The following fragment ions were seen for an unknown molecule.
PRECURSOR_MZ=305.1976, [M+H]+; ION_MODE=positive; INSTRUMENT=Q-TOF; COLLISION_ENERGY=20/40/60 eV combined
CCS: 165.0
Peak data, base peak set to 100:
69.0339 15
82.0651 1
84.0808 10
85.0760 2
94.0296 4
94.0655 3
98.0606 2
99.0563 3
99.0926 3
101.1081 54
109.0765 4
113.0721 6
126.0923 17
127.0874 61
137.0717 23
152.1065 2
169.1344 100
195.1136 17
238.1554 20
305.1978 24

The [M+H]+ assignment implies a neutral mass of 305.1976 - 1.0073 = 304.1903 Da.
10 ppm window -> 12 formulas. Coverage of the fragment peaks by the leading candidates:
C16H24N4O2 +1.3 ppm, 100%
C13H25FN4O3 -2.5 ppm, 82%
C14H29N2O3P -4.1 ppm, 87%
C9H21FN10O +6.4 ppm, 100%
Fragment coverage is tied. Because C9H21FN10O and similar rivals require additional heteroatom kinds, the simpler C16H24N4O2 is chosen (+1.3 ppm; RDBE 7).
Annotated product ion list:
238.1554 C12H20N3O2+, loss of C4H5N
195.1136 C10H15N2O2+, loss of C6H10N2
169.1344 C9H17N2O+, loss of C7H8N2O
137.0717 C7H9N2O+, loss of C9H16N2O
127.0874 C6H11N2O+, loss of C10H14N2O
126.0923 C7H12NO+, loss of C9H13N3O
101.1081 C5H13N2+, loss of C11H12N2O2
Fragment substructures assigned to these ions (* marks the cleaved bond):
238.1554 *CCNC(=O)N1CCCN(C(=O)C2CC2)CC1
195.1136 *C(=O)N1CCCN(C(=O)C2CC2)CC1
169.1344 *N1CCCN(C(=O)C2CC2)CC1
137.0717 *C(=O)NCCn1cccc1
Compound: O=C(NCCn1cccc1)N1CCCN(C(=O)C2CC2)CC1; Formula: C16H24N4O2
